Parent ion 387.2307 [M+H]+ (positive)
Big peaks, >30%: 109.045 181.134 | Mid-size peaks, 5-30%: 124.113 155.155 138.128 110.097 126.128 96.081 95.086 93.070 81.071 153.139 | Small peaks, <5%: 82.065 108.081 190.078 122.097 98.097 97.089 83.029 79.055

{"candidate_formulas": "C20H27FN6O (+1.0 ppm), C16H35FN2O5S (-4.3 ppm), C14H32ClFN6O3 (+6.7 ppm), C19H34ClF3O2 (+9.0 ppm); 58 CHNOPSFCl formulas within 10 ppm", "formula": "C20H27FN6O", "fragments": "181.134 C10H17N2O+; 124.113 C8H14N+; 109.045 C7H6F+", "groups": "tertiary amine, urea, benzene ring, piperidine, pyrrolidine, aryl fluoride", "smiles": "CN1CCCC2(CCN(C(=O)NCc3ncn(Cc4cccc(F)c4)n3)C2)C1", "instrument": "Bruker timsTOF Pro 2", "collision_energy": "60 eV", "ccs": "188.2"}
